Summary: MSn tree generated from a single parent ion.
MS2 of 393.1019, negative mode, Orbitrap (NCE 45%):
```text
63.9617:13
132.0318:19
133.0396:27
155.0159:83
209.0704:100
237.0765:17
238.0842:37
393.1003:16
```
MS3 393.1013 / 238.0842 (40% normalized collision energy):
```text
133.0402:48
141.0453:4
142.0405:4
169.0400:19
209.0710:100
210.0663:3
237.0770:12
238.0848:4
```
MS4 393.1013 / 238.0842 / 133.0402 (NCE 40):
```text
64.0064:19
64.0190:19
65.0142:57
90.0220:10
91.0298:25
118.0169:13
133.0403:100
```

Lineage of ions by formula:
C20H17N4O3S-, minus C7H7O2S gives C13H10N4O-, minus C6H5N2 gives C7H5N2O-
Adduct	[M-H]-
Formula	C20H18N4O3S
Smiles	Cc1ccc(S(=O)(=O)c2c(Nc3ccccc3)[nH]n3c(=O)cc(C)nc23)cc1
